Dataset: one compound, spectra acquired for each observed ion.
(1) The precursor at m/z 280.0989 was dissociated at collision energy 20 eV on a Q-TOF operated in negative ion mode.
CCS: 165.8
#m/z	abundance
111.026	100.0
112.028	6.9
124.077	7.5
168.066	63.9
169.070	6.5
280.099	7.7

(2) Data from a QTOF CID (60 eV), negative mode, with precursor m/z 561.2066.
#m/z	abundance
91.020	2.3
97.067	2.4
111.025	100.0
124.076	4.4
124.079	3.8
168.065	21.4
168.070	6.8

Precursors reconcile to 281.1062 from 280.0989 as [M-H]-, 281.1069 from 561.2066 as [2M-H]-.
{"formula": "C14H16FNO4", "fragments": "from the [2M-H]- precursor, 168.065 C8H10NO3-; 124.076 C7H10NO-; 111.025 C6H4FO-", "smiles": "CC(CNC(=O)C1CC1C(=O)O)Oc1ccccc1F"}
